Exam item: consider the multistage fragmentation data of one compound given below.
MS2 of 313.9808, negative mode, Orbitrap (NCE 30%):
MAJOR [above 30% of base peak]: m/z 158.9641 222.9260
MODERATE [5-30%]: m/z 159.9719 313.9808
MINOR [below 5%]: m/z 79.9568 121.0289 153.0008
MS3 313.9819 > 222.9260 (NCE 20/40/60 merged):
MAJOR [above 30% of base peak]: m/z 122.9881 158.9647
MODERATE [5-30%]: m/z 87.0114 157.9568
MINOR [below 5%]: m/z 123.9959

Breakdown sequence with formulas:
C13H10Cl2NO2S- -(C7H7)-> C6H3Cl2NO2S-
Which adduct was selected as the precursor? [M-H]-
What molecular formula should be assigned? C13H11Cl2NO2S
Any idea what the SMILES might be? O=S(=O)(Cc1ccccc1)Nc1ccc(Cl)cc1Cl
